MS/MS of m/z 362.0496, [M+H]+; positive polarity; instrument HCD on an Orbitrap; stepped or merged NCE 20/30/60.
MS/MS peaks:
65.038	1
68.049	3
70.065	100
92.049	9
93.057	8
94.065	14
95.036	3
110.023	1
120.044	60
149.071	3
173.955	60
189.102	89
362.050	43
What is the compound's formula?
C16H16BrN3O2
Functional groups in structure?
amide; pyridine; pyrrolidine; aryl bromide
Structure, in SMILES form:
O=C(Cc1cccnc1)N1CCC(Oc2ccncc2Br)C1
